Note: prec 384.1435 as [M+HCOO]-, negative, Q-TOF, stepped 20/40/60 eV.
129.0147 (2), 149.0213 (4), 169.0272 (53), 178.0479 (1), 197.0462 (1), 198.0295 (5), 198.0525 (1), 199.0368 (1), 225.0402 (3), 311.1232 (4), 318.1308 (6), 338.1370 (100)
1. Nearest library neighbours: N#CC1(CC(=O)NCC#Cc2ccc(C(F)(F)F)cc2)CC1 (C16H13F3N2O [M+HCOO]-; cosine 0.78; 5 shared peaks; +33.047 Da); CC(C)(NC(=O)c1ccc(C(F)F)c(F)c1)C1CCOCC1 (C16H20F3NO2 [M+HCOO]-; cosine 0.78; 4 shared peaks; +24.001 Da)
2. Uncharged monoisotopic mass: 339.1446
3. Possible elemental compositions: C18H20F3NO2 (+2.0 ppm), C15H22ClN5O2 (-2.7 ppm), C8H21F4N7OS (-3.4 ppm), C11H17F4N7O (+6.6 ppm); 49 CHNOPSFCl formulas within 10 ppm
4. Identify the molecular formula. C18H20F3NO2
5. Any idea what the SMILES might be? c1(C#CCNC(=O)C(C)C2CCOCC2)ccc(C(F)(F)F)cc1
